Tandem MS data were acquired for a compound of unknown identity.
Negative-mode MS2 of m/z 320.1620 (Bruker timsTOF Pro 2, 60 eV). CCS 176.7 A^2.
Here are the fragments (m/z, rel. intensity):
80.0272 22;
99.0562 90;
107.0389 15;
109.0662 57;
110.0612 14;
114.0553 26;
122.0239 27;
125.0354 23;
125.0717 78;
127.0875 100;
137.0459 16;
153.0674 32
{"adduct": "[M-H]-", "neutral_mass": "321.1689", "fragments": "153.0674 C7H9N2O2-; 127.0875 C6H11N2O-; 125.0717 C6H9N2O-; 109.0662 C7H9O-; 99.0562 C4H7N2O-", "formula": "C16H23N3O4", "rdbe": "7", "smiles": "CCCc1occc1C(=O)NCC(=O)N1CCCC1C(=O)NC", "name": "N-methyl-1-{2-[(2-propylfuran-3-yl)formamido]acetyl}pyrrolidine-2-carboxamide"}
